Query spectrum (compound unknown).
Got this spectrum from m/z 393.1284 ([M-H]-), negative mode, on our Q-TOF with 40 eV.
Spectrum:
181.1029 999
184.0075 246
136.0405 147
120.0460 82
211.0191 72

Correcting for [M-H]-, the parent compound comes out at 393.1284 + 1.0073 = 394.1357 Da.
Even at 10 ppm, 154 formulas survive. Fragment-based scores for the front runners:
C12H18ClF3N10 +0.1 ppm, 100%
C15H22N8OS2 -0.3 ppm, 100%
C22H22N2O3S +1.4 ppm, 100%
Coverage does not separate C22H22N2O3S from C12H18ClF3N10; the formula is C22H22N2O3S (+1.4 ppm, RDBE 13).
Breaking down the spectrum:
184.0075 C7H6NO3S-, loss of C15H15N
181.1029 C14H13-, loss of C8H8N2O3S
120.0460 C7H6NO-, loss of C15H15NO2S
Substructure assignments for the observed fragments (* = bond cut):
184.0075 *S(=O)(=O)c1ccc(C(N)=O)cc1
181.1029 *C(C)(c1ccccc1)c1ccccc1
120.0460 *c1ccc(C(N)=O)cc1
Verdict: CC(CNS(=O)(=O)c1ccc(C(N)=O)cc1)(c1ccccc1)c1ccccc1 (formula C22H22N2O3S).
